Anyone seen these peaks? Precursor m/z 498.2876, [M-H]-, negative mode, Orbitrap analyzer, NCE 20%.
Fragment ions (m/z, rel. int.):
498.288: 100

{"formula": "C26H45NO6S"}
